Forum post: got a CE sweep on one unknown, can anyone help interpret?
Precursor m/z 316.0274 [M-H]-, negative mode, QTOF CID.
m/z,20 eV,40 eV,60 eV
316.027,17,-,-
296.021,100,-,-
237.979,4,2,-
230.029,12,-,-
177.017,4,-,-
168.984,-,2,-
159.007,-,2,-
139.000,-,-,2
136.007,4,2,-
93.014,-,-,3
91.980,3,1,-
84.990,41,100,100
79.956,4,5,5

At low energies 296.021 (C10H9F3NO4S-) dominates the spectrum; 84.990 (CF3O-) does so at high energies.
{"fragments": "296.021 C10H9F3NO4S-; 230.029 C9H9FNO3S-; 84.990 CF3O-", "formula": "C10H11F4NO4S", "smiles": "CC(O)CNS(=O)(=O)c1c(F)cccc1OC(F)(F)F"}
